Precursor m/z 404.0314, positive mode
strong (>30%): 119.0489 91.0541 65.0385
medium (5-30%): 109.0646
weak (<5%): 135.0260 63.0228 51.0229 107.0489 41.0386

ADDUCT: [M+H]+
FORMULA: C19H18BrNO2S
SMILES: Cc1ccccc1C(=O)Oc1ccc(Br)cc1C(=S)N1CCCC1
INSTRUMENT: Orbitrap ID-X, MSn scans merged into one pseudo-MS2
COLLISION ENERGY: NCE 20/30/40/60 merged
